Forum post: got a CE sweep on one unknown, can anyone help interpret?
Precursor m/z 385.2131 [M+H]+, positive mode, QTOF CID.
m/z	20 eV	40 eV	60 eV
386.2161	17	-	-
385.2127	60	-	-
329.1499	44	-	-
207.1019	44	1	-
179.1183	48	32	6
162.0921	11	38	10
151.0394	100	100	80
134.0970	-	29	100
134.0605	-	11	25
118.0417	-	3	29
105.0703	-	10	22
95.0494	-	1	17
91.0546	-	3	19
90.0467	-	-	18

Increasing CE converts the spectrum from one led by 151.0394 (C8H7O3+) to one led by 134.0970 (C9H12N+).
1. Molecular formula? C22H28N2O4
2. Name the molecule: N-{[4-(dimethylcarbamoyl)phenyl]methyl}-4-methoxy-2-(2-methylpropoxy)benzamide
3. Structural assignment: COc1ccc(C(=O)NCc2ccc(C(=O)N(C)C)cc2)c(OCC(C)C)c1
